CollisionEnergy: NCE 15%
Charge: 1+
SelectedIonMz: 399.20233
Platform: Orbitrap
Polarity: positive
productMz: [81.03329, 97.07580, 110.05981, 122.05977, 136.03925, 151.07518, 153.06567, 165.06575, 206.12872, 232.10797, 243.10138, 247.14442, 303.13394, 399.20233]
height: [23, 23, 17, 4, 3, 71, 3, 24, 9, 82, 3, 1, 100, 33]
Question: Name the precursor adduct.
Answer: [M+H]+
Question: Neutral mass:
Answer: 398.1954
Question: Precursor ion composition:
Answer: C21H27N4O4+
Question: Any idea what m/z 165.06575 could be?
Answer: C8H9N2O2+
Question: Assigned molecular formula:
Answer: C21H26N4O4
Question: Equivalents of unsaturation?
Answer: 11
Question: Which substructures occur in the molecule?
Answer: methoxy, urea, benzene ring, furan, pyrazole
Question: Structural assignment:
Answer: COc1ccc(CNC(=O)NCC(c2ccco2)n2nc(C)cc2C)cc1OC
